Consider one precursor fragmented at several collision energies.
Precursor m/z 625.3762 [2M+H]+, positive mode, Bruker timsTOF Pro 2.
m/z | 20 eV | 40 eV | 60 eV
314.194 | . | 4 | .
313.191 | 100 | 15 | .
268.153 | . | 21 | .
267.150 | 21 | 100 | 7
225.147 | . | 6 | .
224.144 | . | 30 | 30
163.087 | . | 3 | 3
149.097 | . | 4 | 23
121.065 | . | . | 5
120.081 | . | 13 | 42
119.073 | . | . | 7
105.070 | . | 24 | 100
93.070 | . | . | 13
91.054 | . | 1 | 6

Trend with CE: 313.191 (C19H25N2O2+) dominant early, 105.070 (C8H9+) dominant late.
Q: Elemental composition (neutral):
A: C19H24N2O2
Q: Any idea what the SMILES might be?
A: CCOCc1ccc(CNC(=O)NCc2ccc(C)cc2)cc1
